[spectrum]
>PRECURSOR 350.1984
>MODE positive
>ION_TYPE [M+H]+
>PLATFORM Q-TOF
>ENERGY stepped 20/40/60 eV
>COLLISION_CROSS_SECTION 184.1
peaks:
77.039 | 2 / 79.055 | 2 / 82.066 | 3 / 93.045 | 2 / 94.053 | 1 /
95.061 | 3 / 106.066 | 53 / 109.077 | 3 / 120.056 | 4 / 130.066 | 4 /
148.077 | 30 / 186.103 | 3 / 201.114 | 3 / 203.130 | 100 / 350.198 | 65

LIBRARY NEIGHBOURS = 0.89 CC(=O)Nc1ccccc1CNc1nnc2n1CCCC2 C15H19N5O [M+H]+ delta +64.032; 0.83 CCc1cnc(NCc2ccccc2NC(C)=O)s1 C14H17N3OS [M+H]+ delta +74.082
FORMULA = C20H23N5O
FRAGMENTS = 203.130 C11H15N4+; 148.077 C9H10NO+; 106.066 C7H8N+
SMILES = C(C)(=O)Nc1ccccc1CN1CCC(c2nnc3ccccn23)CC1
